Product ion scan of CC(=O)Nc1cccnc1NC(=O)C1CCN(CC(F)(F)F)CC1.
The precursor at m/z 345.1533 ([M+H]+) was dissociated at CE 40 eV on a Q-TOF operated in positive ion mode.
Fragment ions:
>30%: 166.0843 [C7H11F3N+] 194.0794 [C8H11F3NO+] | 5-30%: 110.0218 [C3H3F3N+] 110.0719 112.0376 [C3H5F3N+] 138.0530 [C5H7F3N+] 176.0687 [C8H9F3N+] | <5%: 93.0581 106.0657 [C7H8N+] 136.0562 150.0531 [C6H7F3N+] 152.0828 164.0687 [C7H9F3N+] 166.0483 [C6H7F3NO+]
Collision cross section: 175.8
